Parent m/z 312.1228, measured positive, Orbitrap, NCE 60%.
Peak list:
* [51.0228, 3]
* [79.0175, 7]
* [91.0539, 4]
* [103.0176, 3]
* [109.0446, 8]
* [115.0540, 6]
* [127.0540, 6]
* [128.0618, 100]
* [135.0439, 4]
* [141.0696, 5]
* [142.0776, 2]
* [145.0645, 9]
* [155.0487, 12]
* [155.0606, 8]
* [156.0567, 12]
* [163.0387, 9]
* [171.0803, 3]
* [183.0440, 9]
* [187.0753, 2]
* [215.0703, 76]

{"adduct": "[M+H]+", "formula": "C18H17NO4", "smiles": "COC(=O)c1ccc(-c2ccc(CNCc3ccco3)o2)cc1"}
